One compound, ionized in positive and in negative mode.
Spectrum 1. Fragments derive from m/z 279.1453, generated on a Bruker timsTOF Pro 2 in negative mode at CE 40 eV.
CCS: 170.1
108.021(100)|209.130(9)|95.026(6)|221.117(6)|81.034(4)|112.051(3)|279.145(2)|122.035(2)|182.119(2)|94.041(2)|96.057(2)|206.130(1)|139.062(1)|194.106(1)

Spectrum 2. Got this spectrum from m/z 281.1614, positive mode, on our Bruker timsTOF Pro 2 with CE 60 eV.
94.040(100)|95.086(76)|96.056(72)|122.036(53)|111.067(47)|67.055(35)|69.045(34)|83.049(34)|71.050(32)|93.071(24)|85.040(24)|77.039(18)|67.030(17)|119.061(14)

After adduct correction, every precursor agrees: 280.1526 from 279.1453 as [M-H]-, 280.1541 from 281.1614 as [M+H]+.
{"formula": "C13H20N4O3", "fragments": "from the [M-H]- precursor, 108.021 C4H2N3O-; 95.026 C4H3N2O-; 81.034 C5H5O-", "smiles": "CCC1OCCCC1C(=O)Nc1cnn(CC(N)=O)c1", "name": "N-[1-(carbamoylmethyl)-1H-pyrazol-4-yl]-2-ethyloxane-3-carboxamide"}
